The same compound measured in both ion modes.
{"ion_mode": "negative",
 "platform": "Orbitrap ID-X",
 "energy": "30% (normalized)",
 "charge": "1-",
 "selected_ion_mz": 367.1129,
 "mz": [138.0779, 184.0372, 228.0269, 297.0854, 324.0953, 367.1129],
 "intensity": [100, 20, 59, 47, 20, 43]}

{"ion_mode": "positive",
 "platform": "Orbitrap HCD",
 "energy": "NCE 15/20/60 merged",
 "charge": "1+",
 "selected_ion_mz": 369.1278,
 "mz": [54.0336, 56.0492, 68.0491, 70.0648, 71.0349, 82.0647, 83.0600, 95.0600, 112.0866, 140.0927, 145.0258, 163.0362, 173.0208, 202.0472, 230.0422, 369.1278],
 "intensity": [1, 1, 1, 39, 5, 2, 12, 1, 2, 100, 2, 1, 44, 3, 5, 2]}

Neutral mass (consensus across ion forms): 368.1202 from 367.1129 as [M-H]-, 368.1205 from 369.1278 as [M+H]+
- Give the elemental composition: C15H15F3N6O2
- Assign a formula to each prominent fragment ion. from the [M-H]- precursor, 297.0854 C14H12F3N2O2-, 184.0372 C9H5F3N-, 138.0779 C5H8N5-
- Propose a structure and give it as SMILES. O=C(NCC(=O)N1CCCC1c1nn[nH]n1)c1ccc(C(F)(F)F)cc1
